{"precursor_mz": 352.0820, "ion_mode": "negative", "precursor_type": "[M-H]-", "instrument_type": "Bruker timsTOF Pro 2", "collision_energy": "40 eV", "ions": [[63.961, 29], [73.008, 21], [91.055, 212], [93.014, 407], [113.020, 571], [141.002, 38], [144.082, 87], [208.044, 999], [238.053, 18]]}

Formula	C17H17F2NO3S
Name	N-[4-(2,4-difluorophenyl)oxan-4-yl]benzenesulfonamide
Smiles	O=S(=O)(NC1(c2ccc(F)cc2F)CCOCC1)c1ccccc1
